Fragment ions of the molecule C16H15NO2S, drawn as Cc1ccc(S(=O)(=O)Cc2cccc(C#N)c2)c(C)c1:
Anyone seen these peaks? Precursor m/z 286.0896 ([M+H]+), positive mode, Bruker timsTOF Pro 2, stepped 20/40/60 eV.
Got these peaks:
strong (>30%): 116.0500 [C8H6N+]
medium (5-30%): 89.0410 91.0542 [C7H7+] 89.0361 153.0374 [C8H9OS+] 118.0688 105.0673 77.0392 [C6H5+]
